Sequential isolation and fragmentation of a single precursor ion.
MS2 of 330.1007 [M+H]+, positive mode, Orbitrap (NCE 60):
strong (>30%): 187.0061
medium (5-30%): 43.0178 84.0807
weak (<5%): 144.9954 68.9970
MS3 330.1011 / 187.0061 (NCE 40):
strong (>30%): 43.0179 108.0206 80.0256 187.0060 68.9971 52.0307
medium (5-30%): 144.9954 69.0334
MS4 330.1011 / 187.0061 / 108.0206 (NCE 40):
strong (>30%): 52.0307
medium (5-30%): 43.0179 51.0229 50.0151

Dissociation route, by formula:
C14H20NO6S+, minus C7H13NO2 gives C7H7O4S+, minus CH3O2S gives C6H4O2+
1. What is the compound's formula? C14H19NO6S
2. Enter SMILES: Cc1oc(C(=O)N2CCCCC2CC(=O)O)cc1S(C)(=O)=O
